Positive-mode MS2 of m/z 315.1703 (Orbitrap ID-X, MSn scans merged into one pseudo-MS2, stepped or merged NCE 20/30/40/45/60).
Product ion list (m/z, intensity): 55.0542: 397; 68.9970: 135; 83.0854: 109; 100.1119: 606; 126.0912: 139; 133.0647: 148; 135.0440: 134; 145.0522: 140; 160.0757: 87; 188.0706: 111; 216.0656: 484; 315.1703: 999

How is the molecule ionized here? [M+H]+. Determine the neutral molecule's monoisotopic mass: 314.1630. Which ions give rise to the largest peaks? 216.0656 C12H10NO3+; 100.1119 C6H14N+; 55.0542 C4H7+. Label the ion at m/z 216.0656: C12H10NO3+. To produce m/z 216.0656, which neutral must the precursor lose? C6H13N. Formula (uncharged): C18H22N2O3. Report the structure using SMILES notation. COc1cccc(-c2cc(CC(=O)N3CCCCC3C)no2)c1.
